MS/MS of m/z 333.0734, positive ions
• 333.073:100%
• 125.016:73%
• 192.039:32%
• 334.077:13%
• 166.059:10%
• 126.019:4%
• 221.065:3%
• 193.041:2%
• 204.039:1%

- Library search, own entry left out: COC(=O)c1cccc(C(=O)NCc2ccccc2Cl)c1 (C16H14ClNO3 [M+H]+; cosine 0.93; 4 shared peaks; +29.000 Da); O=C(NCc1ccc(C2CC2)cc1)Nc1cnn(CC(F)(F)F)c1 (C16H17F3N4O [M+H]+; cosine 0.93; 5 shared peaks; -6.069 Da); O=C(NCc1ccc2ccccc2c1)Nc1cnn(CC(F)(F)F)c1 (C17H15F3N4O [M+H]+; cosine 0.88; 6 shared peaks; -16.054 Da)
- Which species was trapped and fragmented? [M+H]+
- Formulas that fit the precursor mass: C10H15F3N2O5S (+2.2 ppm), C13H12ClF3N4O (+2.9 ppm), C18H17ClO2S (+7.1 ppm); 97 CHNOPSFCl formulas within 10 ppm
- Best-fit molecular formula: C13H12ClF3N4O
- Fragmentation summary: 166.059 C5H7F3N3+, 125.016 C7H6Cl+
- What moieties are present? urea; benzene ring; pyrazole; trifluoromethyl; aryl chloride
- Inferred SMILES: O=C(NCc1ccc(Cl)cc1)Nc1cnn(CC(F)(F)F)c1
- Instrument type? Bruker timsTOF Pro 2
- Collision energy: 20 eV
- Collision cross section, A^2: 174.7
